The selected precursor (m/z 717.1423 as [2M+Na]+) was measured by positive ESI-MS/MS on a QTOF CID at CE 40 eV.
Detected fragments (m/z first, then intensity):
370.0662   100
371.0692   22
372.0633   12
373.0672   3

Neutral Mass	347.0762
Formula	C16H17N3O2S2
